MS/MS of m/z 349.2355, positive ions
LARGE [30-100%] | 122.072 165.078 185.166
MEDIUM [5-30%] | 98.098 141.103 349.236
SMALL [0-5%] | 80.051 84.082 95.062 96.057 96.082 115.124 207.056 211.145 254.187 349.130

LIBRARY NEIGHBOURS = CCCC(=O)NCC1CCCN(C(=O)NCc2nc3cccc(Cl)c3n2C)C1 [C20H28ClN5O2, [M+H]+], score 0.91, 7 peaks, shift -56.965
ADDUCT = [M+H]+
NEUTRAL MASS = 348.2274
FORMULA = C17H28N6O2
SMILES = CC(C)C(=O)NCC1CCCN(C(=O)NCCNc2ncccn2)C1
INSTRUMENT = Bruker timsTOF Pro 2
COLLISION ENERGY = stepped 20/40/60 eV
CCS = 181.6
